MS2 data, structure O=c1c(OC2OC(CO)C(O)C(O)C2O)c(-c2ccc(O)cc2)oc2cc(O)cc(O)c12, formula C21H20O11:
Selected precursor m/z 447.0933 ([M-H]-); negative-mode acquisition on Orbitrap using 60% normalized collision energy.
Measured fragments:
mz[151.004]=100 <C7H3O4->
mz[107.014]=44 <C6H3O2->
mz[284.031]=31 <C15H8O6->
mz[257.045]=28 <C14H9O5->
mz[285.039]=25 <C15H9O6->
mz[63.024]=18 <C5H3->
mz[83.014]=18 <C4H3O2->
mz[113.025]=15 <C5H5O3->
mz[169.014]=13
mz[213.055]=13
mz[164.012]=12 <C8H4O4->
mz[229.050]=12
mz[65.003]=9 <C4HO->
mz[185.061]=9
mz[163.004]=6 <C8H3O4->
mz[132.022]=4 <C8H4O2->
mz[227.035]=3
mz[95.014]=3 <C5H3O2->
mz[240.043]=3 <C14H8O4->
mz[255.029]=3
